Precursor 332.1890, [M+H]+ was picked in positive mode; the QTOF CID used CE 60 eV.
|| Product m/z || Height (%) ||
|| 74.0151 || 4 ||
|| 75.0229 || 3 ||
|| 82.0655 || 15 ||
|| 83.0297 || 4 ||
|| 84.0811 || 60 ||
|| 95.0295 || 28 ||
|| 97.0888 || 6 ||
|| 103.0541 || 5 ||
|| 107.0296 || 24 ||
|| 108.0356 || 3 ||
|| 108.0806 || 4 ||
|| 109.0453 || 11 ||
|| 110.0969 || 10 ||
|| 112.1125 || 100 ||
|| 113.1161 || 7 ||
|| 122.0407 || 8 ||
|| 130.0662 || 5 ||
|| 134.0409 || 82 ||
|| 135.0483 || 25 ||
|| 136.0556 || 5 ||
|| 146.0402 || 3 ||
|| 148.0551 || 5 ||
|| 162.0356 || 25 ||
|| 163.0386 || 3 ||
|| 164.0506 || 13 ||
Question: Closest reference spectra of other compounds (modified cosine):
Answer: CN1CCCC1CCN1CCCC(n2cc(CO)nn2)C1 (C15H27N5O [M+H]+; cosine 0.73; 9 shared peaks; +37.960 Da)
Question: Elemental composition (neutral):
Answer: C17H22FN5O
Question: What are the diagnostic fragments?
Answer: 109.0453 = fluorobenzyl; 84.0811 = tetrahydropyridinium (piperidine type)
Question: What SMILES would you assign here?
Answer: CCN1CCC(N(C)C(=O)c2cn(-c3ccc(F)cc3)nn2)CC1
Question: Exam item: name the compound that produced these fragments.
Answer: N-(1-ethylpiperidin-4-yl)-1-(4-fluorophenyl)-N-methyl-1H-1,2,3-triazole-4-carboxamide
